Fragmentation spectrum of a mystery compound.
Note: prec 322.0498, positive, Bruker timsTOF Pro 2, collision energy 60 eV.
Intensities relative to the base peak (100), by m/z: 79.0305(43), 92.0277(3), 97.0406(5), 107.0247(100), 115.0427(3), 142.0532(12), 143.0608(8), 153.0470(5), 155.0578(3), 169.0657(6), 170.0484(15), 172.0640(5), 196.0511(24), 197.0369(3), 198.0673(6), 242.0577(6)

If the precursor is [M+H]+, then M = 322.0498 - 1.0073 = 321.0425 Da.
78 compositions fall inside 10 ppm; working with C13H11N3O5S (+1.8 ppm; RDBE 10).
Subformula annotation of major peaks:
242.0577 C12H8N3O3+, loss of CH4O2S
198.0673 C11H8N3O+, loss of C2H4O4S
196.0511 C11H6N3O+, loss of C2H6O4S
107.0247 C5H3N2O+, loss of C8H9NO4S
79.0305 C4H3N2+, loss of C9H9NO5S
Fragmentation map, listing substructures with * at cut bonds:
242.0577 *c1cc(NC(=O)c2cncnc2)cc(C(=O)O)c1
198.0673 *c1cc(*)cc(NC(=O)c2cncnc2)c1
196.0511 *c1cc(*)cc(NC(=O)c2cncnc2)c1
107.0247 *C(=O)c1cncnc1
We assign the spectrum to 3-methanesulfonyl-5-(pyrimidine-5-amido)benzoic acid, formula C13H11N3O5S, SMILES CS(=O)(=O)c1cc(NC(=O)c2cncnc2)cc(C(=O)O)c1.
